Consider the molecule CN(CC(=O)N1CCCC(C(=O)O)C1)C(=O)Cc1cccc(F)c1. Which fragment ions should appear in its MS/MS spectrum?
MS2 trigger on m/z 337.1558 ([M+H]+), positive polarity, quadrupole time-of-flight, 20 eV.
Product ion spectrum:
- 208.078 1.00 "C11H11FNO2+"
- 130.087 0.23 "C6H12NO2+"
- 180.084 0.13 "C10H11FNO+"
- 192.047 0.03 "C10H7FNO2+"
- 201.126 0.03
- 146.083 0.02
- 112.074 0.02 "C6H10NO+"
